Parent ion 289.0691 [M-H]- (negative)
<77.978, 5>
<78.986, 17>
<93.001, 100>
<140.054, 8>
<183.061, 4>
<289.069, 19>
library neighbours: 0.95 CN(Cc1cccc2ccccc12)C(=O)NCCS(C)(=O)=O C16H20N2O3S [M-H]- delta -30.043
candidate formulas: C11H18N2O3S2 (+1.7 ppm), C8H19FN2O4S2 (-2.2 ppm), C16H12F2O3 (+3.2 ppm), C10H13F2N4O2P (+6.7 ppm), C11H10F4N4O (-9.3 ppm); 51 CHNOPSFCl formulas within 10 ppm
formula: C11H18N2O3S2
fragments: 140.054 C7H10NS-; 93.001 C2H5O2S-; 78.986 CH3O2S-
smiles: Cc1ccsc1CN(C)C(=O)NCCS(C)(=O)=O
instrument: Bruker timsTOF Pro 2
collision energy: 20 eV
ccs: 165.9
